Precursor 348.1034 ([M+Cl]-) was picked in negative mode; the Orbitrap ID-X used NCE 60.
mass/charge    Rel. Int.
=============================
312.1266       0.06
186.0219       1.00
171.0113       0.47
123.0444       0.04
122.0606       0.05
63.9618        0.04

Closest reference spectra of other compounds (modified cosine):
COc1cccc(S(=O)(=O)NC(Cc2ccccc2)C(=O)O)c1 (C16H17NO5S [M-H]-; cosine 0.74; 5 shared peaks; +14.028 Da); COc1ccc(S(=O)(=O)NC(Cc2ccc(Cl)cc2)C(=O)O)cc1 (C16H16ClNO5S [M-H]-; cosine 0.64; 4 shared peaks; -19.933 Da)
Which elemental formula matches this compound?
C15H23NO4S
Which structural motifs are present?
alcohol, methoxy, sulfonamide, benzene ring
Structure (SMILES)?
c1cc(OC)cc(S(=O)(=O)NCC(O)C2CCCCC2)c1
